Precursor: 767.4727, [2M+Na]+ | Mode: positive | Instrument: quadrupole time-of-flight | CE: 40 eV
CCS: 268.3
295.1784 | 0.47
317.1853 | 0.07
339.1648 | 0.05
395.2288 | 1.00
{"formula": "C22H32N2O3", "smiles": "Cc1ccccc1C1CCCN1C(=O)C1CCN(C(=O)OC(C)(C)C)CC1"}
